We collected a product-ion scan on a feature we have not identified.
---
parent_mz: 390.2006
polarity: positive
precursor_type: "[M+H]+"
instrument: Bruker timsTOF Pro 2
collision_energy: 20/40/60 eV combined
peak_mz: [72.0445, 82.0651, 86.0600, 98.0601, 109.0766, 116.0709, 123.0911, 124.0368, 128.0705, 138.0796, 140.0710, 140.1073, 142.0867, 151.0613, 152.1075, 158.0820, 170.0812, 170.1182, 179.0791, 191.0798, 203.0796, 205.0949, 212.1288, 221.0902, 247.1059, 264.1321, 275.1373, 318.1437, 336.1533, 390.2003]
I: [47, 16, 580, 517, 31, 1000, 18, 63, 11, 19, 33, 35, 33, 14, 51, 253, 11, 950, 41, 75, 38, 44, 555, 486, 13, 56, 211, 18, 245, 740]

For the [M+H]+ case the neutral comes to 390.2006 - 1.0073 = 389.1933 Da.
Of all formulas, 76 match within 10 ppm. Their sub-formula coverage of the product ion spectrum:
C18H26F3N3O3 +1.8 ppm, 100%
C14H28N7O4P -1.8 ppm, 100%
C15H28ClN7O3 -2.3 ppm, 100%
C16H23N9O3 +2.4 ppm, 100%
C20H27N3O5 -4.5 ppm, 100%
Fragment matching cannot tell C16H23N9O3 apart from C18H26F3N3O3; the correct formula is C18H26F3N3O3 (+1.8 ppm, RDBE 6).
The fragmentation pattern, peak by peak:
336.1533 C14H21F3N3O3+, loss of C4H6
221.0902 C9H12F3N2O+, loss of C9H15NO2
212.1288 C11H18NO3+, loss of C7H9F3N2
191.0798 C8H10F3N2+, loss of C10H17NO3
170.1182 C9H16NO2+, loss of C9H11F3N2O
158.0820 C7H12NO3+, loss of C11H15F3N2
116.0709 C5H10NO2+, loss of C13H17F3N2O
98.0601 C5H8NO+, loss of C13H19F3N2O2
86.0600 C4H8NO+, loss of C14H19F3N2O2
The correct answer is 3-(cyclopropylmethoxy)-1-{3-[3,5-dimethyl-1-(2,2,2-trifluoroethyl)-1H-pyrazol-4-yl]morpholin-4-yl}propan-1-one, C18H26F3N3O3, SMILES FC(F)(F)Cn1nc(C)c(C2COCCN2C(=O)CCOCC2CC2)c1C.
